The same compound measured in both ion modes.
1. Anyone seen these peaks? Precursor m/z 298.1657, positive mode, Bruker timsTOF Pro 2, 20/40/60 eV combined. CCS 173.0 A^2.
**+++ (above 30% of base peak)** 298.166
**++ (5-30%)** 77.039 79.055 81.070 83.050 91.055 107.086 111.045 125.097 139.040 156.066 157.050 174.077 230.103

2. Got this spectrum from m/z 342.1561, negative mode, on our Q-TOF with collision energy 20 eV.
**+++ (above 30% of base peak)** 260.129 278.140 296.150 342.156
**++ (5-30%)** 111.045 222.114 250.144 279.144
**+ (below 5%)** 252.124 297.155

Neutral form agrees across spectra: 297.1584 from 298.1657 as [M+H]+, 297.1579 from 342.1561 as [M+HCOO]-.
{"formula": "C15H23NO5", "fragments": "from the [M+HCOO]- precursor, 296.150 C15H22NO5-, 278.140 C15H20NO4-, 260.129 C15H18NO3-, 250.144 C14H20NO3-, 111.045 C6H7O2-", "smiles": "O=C(NC1CCOC2(CCC2)C1)C1=CC(O)C(O)C(O)C1"}
